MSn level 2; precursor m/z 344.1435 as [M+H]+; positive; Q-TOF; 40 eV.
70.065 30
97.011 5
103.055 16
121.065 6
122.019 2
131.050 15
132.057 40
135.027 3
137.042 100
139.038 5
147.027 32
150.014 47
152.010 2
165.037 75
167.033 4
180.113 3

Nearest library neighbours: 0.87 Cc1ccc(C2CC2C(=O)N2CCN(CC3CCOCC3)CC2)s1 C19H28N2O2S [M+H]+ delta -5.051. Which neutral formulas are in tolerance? C18H18F5N (+0.8 ppm), C18H21N3O2S (+2.3 ppm), C17H23ClFNO3 (+3.4 ppm), C13H22ClN7S (+4.8 ppm), C13H21F4N3OS (+6.1 ppm); 60 CHNOPSFCl formulas within 10 ppm. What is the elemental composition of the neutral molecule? C18H21N3O2S. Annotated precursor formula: C18H22N3O2S+. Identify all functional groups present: amide, pyrrolidine, thiophene. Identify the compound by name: 5-cyclopropyl-3-{1-[2-(5-methylthiophen-2-yl)cyclopropanecarbonyl]pyrrolidin-2-yl}-1,2,4-oxadiazole. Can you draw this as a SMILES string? Cc1ccc(C2CC2C(=O)N2CCCC2c2noc(C3CC3)n2)s1.
